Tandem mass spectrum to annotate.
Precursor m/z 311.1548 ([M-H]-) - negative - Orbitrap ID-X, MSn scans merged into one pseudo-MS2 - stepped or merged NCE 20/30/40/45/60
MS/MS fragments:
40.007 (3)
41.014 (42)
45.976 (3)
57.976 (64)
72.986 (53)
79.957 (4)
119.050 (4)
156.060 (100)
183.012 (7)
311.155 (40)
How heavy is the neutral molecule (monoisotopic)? 312.1620. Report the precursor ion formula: C14H23N4O2S-. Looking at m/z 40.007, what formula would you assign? CN2-. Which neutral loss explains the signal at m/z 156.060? C8H13NO2. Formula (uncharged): C14H24N4O2S. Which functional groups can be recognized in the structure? urea. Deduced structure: CC1(C)CC(NC(=O)Nc2nnc(C(C)(C)C)s2)CCO1.
